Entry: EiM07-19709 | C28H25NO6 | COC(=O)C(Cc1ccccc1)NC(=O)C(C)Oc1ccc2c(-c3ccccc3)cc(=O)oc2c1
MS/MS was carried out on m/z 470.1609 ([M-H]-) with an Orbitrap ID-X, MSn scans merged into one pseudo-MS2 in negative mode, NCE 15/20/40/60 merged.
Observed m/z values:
# +++ [>30%]
237.0547 [C15H9O3-]
# ++ [5-30%]
193.0651 [C14H9O-],209.0599 [C14H9O2-],165.0703,41.0030 [C2HO-]
# + [<5%]
180.0572,167.0495,247.0625
